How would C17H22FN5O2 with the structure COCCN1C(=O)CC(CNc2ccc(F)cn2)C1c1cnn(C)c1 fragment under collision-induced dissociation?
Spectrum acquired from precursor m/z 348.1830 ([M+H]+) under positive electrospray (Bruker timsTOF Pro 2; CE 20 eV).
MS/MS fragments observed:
+++, 30-100%: 142.0866 [C7H12NO2+],224.1399 [C11H18N3O2+] | ++, 5-30%: 95.0603 [C5H7N2+],125.0512 [C6H6FN2+],154.0863 [C8H12NO2+],192.1136 [C10H14N3O+],204.1141,236.1395 [C12H18N3O2+],273.1143 [C14H14FN4O+],348.1835 [C17H23FN5O2+] | +, 0-5%: 149.0705 [C8H9N2O+],266.1291
CCS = 179.5
